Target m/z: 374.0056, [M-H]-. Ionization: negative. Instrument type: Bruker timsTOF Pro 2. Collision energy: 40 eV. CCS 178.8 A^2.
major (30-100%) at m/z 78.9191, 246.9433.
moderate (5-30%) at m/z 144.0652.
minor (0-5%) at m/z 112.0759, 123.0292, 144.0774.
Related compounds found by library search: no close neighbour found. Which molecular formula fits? C14H18BrNO4S. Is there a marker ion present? 78.9191 = bromide. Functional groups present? carboxylic acid, amide, morpholine, thiophene, aryl bromide. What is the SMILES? O=C(O)CC1CN(C(=O)CCCc2ccc(Br)s2)CCO1. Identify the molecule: 2-{4-[4-(5-bromothiophen-2-yl)butanoyl]morpholin-2-yl}acetic acid.
